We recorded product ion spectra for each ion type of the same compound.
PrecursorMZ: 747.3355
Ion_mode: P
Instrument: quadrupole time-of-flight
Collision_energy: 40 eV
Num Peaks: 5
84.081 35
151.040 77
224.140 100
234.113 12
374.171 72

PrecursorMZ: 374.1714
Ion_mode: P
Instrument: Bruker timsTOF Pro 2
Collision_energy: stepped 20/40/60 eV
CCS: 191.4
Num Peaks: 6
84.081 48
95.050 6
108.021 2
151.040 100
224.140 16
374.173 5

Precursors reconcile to 373.1641 from 747.3355 as [2M+H]+; 373.1641 from 374.1714 as [M+H]+.
Q: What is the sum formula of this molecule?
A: C19H23N3O5
Q: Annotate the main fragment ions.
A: from the [M+H]+ precursor, 224.140 C11H18N3O2+, 151.040 C8H7O3+, 95.050 C6H7O+, 84.081 C5H10N+
Q: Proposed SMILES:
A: COc1ccc(C(=O)N2CCCCC2c2nnc(C3CCCO3)o2)c(O)c1
Q: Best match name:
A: 5-methoxy-2-(2-{5-[(2R)-oxolan-2-yl]-1,3,4-oxadiazol-2-yl}piperidine-1-carbonyl)phenol
